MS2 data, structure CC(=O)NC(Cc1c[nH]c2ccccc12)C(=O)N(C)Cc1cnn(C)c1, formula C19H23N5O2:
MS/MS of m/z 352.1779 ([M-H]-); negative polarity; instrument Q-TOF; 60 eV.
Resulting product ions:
m/z 81.0457 (100); 87.0568 (96); 98.0253 (49); 129.0666 (33); 95.0613 (8); 223.1155 (7); 116.0512 (5); 97.0788 (4); 106.0441 (4); 107.0504 (4)
CCS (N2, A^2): 183.4
